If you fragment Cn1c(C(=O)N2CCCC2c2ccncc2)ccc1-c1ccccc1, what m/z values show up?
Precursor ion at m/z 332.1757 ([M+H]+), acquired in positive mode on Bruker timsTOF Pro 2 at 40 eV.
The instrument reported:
115.0550(97)
129.0706(21)
147.0924(276)
184.0764(999)
Ion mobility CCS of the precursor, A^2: 191.4
